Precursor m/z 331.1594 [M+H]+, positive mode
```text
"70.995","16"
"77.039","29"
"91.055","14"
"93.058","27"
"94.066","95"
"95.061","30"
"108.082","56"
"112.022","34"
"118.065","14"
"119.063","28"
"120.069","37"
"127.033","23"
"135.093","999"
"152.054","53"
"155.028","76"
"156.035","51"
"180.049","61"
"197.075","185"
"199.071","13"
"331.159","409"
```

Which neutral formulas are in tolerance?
C11H21F3N4O4 (+1.9 ppm), C17H22N4OS (+2.1 ppm), C15H29Cl2FO2 (-2.2 ppm), C19H23ClN2O (+6.8 ppm), C13H24F2O7 (+9.4 ppm); 45 CHNOPSFCl formulas within 10 ppm
What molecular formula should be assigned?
C17H22N4OS
What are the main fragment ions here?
197.075 C9H13N2OS+; 180.049 C9H10NOS+; 155.028 C6H7N2OS+; 135.093 C8H11N2+; 94.066 C6H8N+
What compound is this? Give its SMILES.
Cn1cc2c(n1)CCCC2NC(=O)c1sc(CC2CC2)nc1C
Which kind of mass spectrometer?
Bruker timsTOF Pro 2
CE:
20/40/60 eV combined
CCS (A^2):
190.1
